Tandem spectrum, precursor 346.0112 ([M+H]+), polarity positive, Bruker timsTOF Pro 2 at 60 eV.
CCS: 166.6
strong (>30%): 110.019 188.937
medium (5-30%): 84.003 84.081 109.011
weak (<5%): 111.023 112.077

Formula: C13H16BrNO3S
Smiles: CC(C(=O)N1CCCC(C(=O)O)C1)c1ccc(Br)s1
Name: 1-[2-(5-bromothiophen-2-yl)propanoyl]piperidine-3-carboxylic acid
